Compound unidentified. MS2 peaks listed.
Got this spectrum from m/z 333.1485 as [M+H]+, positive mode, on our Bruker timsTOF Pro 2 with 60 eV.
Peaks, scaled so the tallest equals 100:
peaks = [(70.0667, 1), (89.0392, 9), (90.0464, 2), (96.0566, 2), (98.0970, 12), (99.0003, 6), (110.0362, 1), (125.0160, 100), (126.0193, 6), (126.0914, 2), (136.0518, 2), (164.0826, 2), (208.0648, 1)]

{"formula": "C17H21ClN4O", "smiles": "c1cccc(Cl)c1Cn1ccnc1NC(=O)C1CCCNC1C"}
